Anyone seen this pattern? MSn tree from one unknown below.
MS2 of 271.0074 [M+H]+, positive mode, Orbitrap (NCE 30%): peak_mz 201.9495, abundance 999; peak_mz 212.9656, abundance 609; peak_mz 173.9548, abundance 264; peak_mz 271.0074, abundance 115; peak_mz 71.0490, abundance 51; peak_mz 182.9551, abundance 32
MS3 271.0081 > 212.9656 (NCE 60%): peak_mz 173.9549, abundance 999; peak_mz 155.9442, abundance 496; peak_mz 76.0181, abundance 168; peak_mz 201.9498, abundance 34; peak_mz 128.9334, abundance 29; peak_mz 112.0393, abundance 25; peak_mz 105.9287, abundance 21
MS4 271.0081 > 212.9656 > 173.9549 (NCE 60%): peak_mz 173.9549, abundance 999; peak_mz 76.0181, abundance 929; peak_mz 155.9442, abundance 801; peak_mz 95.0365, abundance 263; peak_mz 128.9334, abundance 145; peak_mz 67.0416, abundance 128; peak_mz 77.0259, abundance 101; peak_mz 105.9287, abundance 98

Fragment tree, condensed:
C10H12BrN2O2+ -(C3H6O)-> C7H6BrN2O+ -(C2HN)-> C5H5BrNO+
{"formula": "C10H11BrN2O2", "smiles": "O=C(c1ccc(Br)cn1)N1CC(CO)C1"}
